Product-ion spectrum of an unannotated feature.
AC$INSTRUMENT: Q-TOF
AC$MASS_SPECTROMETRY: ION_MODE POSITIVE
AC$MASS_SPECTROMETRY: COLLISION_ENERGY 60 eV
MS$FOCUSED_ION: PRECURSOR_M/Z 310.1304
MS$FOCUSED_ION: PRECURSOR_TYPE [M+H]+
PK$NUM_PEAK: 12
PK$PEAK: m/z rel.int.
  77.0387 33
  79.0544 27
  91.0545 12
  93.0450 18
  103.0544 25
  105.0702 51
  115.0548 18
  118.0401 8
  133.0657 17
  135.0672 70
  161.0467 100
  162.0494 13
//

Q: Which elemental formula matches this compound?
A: C16H15N5O2
Q: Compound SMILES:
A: O=C(Nc1nc2ccccn2n1)NC1c2ccccc2CC1O
Q: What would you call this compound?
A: 3-[(1S,2R)-2-hydroxy-2,3-dihydro-1H-inden-1-yl]-1-{[1,2,4]triazolo[1,5-a]pyridin-2-yl}urea
